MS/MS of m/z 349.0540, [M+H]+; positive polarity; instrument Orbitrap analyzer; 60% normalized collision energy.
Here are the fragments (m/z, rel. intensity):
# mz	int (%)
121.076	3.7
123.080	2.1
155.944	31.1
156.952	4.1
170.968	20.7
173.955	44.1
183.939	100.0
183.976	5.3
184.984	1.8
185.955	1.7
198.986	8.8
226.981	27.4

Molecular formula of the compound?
C16H17BrN2O2
Top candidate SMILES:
Cc1ccc(OCCNC(=O)c2cncc(Br)c2)cc1C
Name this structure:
5-bromo-N-[2-(3,4-dimethylphenoxy)ethyl]nicotinamide
